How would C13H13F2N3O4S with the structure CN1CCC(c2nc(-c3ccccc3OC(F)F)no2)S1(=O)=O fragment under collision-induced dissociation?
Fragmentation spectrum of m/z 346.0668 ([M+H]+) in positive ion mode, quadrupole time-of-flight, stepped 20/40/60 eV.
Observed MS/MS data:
strong (>30%): 219.057 326.061
medium (5-30%): 70.065 90.034 98.060 118.029 120.045 129.045 145.040 162.023 165.047 185.053 328.061
weak (<5%): 117.045
Collision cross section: 167.1
